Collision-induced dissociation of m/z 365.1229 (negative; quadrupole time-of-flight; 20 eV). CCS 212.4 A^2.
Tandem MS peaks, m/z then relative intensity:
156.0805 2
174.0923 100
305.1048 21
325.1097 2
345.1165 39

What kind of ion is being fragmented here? [M-H]-
Calculate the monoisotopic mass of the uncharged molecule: 366.1304
Candidate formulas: C17H17F3N4O2 (-0.5 ppm), C9H18F4N6O5 (+7.4 ppm), C22H19FO4 (+9.4 ppm); 103 CHNOPSFCl formulas within 10 ppm
Formula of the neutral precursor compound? C17H17F3N4O2
Annotate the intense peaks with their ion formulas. 345.1165 C17H15F2N4O2-, 305.1048 C17H13N4O2-, 174.0923 C11H12NO-
Proposed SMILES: CC(c1cc2ccccc2o1)N(C)C(=O)Nc1cnn(CC(F)(F)F)c1
